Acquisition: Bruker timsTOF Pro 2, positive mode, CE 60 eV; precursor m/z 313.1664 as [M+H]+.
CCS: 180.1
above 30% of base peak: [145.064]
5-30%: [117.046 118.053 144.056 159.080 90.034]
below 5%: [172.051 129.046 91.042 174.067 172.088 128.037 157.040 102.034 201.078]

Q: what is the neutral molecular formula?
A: C17H20N4O2
Q: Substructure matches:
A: amide, aniline nitrogen, benzene ring, morpholine, pyrimidine
Q: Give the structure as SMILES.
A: Nc1ncnc2cc(C(=O)N3CCOCC3CC3CC3)ccc12
Q: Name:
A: 7-[3-(cyclopropylmethyl)morpholine-4-carbonyl]quinazolin-4-amine
